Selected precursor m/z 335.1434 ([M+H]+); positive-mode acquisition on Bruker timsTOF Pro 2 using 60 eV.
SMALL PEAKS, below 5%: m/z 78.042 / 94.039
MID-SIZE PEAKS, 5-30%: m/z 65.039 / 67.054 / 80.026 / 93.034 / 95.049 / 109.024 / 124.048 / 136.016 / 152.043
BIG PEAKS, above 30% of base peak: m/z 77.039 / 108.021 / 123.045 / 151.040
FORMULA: C17H22N2O3S
SMILES: COc1cc(C(=O)NCc2nc(C)cs2)ccc1OCC(C)C
